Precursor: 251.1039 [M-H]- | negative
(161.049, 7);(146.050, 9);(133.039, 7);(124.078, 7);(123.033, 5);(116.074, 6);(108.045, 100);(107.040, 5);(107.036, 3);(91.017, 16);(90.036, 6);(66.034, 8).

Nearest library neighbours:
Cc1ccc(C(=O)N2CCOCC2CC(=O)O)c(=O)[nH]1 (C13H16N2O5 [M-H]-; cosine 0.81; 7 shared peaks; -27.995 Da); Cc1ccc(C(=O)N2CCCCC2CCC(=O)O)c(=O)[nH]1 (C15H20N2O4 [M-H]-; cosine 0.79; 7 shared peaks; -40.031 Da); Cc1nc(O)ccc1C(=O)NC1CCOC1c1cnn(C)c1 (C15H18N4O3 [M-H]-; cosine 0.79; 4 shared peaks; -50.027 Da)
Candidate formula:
C12H16N2O4
Product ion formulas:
161.049 C9H7NO2-; 146.050 C8H6N2O-; 116.074 C5H10NO2-; 108.045 C6H6NO-; 90.036 C6H4N-
List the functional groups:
carboxylic acid; amide; pyridine
Structure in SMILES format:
CCCN(CC(=O)O)C(=O)c1ccc(C)[nH]c1=O
Instrument:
Bruker timsTOF Pro 2
Energy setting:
60 eV
Collision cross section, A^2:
156.2
